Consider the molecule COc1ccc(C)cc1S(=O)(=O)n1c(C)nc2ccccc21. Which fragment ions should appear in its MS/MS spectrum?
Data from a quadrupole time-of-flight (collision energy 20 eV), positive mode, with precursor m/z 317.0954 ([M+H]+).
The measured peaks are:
77.039 0.024 <C6H5+>; 91.055 0.103 <C7H7+>; 93.070 0.167 <C7H9+>; 121.065 0.069 <C8H9O+>; 137.060 0.128; 185.027 1.000 <C8H9O3S+>; 187.024 0.059; 195.023 0.026; 317.096 0.530 <C16H17N2O3S+>
Ion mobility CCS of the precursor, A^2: 164.8
